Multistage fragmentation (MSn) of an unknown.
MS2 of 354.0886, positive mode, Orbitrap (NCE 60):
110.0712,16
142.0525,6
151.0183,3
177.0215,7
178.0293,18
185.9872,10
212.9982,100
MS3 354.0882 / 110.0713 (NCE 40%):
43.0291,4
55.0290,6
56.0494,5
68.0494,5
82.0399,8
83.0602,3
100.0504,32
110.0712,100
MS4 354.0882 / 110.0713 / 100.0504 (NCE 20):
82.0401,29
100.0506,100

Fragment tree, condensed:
C15H18Cl2N5O+, minus C10H10Cl2N2O gives C5H8N3+
Ion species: [M+H]+
Deduce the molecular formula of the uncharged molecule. C15H17Cl2N5O
Write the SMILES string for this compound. COC1CC(c2nnc3n2CCC3)N(c2ncc(Cl)cc2Cl)C1
